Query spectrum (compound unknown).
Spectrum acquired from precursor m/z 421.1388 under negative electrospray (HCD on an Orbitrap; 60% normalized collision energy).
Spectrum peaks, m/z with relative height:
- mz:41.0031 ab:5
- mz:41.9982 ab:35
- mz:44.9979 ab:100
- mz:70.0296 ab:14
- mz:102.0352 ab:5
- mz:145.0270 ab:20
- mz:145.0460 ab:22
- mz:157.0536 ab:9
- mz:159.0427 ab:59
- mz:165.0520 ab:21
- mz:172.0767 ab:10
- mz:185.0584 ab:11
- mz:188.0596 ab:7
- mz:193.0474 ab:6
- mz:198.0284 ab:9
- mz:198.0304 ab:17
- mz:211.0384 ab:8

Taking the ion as [M+HCOO]-, the neutral mass is 421.1388 - 44.9982 = 376.1406 Da.
Formula: C20H19F3N2O2, +2.0 ppm, RDBE 11 (one of 59 candidates at 5 ppm).
Given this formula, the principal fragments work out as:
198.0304 C10H5F3O-, loss of C11H15N2O3
185.0584 C10H8F3-, loss of C11H12N2O4
172.0767 C11H10NO-, loss of C10H10F3NO3
165.0520 C10H7F2-, loss of C11H13FN2O4
159.0427 C8H6F3-, loss of C13H14N2O4
145.0460 C10H6F-, loss of C11H14F2N2O4
145.0270 C7H4F3-, loss of C14H16N2O4
70.0296 C3H4NO-, loss of C18H16F3NO3
41.9982 CNO-, loss of C20H20F3NO3; cyanate
Here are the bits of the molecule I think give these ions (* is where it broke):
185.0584 *C1CC1c1ccc(C(F)(F)F)cc1
172.0767 *C(NC(=O)C1CC1*)c1ccccc1
159.0427 *C(*)c1ccc(C(F)(F)F)cc1
145.0270 *c1ccc(C(F)(F)F)cc1
This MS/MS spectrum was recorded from CNC(=O)C(NC(=O)C1CC1c1ccc(C(F)(F)F)cc1)c1ccccc1, which has the formula C20H19F3N2O2.
